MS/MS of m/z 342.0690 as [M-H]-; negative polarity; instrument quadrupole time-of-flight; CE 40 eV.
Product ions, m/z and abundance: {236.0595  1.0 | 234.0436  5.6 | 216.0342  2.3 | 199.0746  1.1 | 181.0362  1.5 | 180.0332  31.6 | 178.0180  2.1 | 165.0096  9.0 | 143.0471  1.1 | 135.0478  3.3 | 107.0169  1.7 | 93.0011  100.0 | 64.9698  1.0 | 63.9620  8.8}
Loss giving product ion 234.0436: C3H8O2S. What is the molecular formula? C14H18ClN3O3S. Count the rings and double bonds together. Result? 7. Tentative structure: CC(C)S(=O)(=O)C(C)C(=O)Nc1nc2cc(Cl)ccc2n1C.
